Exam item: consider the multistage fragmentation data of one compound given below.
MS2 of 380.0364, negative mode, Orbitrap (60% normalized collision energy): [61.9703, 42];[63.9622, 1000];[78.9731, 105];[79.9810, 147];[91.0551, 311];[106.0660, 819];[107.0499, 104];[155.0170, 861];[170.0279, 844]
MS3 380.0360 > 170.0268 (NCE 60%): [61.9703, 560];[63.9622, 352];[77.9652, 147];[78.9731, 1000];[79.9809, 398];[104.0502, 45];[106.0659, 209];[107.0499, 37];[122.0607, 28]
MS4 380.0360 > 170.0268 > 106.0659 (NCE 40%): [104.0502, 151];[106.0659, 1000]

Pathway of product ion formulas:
C17H15ClNO5S- -(C10H7ClO3)-> C7H8NO2S-
{"adduct": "[M-H]-", "formula": "C17H16ClNO5S", "smiles": "Cc1ccc(S(=O)(=O)NCC(=O)OCC(=O)c2ccccc2Cl)cc1"}
